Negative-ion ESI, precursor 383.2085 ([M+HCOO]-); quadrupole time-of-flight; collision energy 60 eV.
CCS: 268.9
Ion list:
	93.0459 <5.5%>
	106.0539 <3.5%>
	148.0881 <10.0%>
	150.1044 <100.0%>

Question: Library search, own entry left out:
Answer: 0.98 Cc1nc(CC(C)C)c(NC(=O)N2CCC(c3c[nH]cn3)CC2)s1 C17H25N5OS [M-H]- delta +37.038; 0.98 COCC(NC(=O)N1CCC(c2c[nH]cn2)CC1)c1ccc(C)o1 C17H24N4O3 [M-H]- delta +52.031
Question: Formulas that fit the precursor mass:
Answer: C12H30N6O3S (+0.8 ppm), C20H26N4O (-1.1 ppm), C20H31FOS (+6.9 ppm), C16H32ClFN2O2 (-9.9 ppm); 23 CHNOPSFCl formulas within 10 ppm
Question: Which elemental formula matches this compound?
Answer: C20H26N4O
Question: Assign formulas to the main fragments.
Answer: 150.1044 C8H12N3-; 148.0881 C8H10N3-; 93.0459 C5H5N2-
Question: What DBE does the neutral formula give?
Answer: 10
Question: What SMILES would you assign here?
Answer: O=C(NC(c1ccccc1)C1CCC1)N1CCC(c2c[nH]cn2)CC1
